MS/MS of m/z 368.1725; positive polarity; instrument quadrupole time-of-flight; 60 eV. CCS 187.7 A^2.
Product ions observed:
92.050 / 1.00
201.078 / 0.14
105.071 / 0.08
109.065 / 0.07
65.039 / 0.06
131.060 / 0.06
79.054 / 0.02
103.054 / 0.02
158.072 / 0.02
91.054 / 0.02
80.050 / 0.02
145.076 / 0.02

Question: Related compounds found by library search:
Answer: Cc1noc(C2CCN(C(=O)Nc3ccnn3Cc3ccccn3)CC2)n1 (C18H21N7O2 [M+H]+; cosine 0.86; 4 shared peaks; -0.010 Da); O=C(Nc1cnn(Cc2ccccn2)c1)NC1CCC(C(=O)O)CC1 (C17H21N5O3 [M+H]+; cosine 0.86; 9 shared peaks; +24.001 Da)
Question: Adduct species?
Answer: [M+H]+
Question: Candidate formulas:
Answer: C16H30FNO3S2 (+0.3 ppm), C18H29Cl2F2N (+1.9 ppm), C19H21N5O3 (+2.1 ppm), C11H26ClN9OS (-4.7 ppm); 56 CHNOPSFCl formulas within 10 ppm
Question: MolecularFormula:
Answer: C19H21N5O3
Question: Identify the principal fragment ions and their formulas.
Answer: 201.078 C10H9N4O+, 131.060 C8H7N2+, 109.065 C7H9O+, 105.071 C8H9+, 92.050 C6H6N+, 65.039 C5H5+
Question: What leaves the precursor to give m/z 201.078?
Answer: C9H13NO2
Question: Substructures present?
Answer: phenol; alcohol; urea; benzene ring; pyridine; pyrazole
Question: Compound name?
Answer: 1-[1-hydroxy-2-(3-hydroxyphenyl)propan-2-yl]-3-{1-[(pyridin-2-yl)methyl]-1H-pyrazol-3-yl}urea
Question: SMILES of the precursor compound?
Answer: c1ccc(O)cc1C(C)(CO)NC(=O)Nc1ccn(Cc2ccccn2)n1
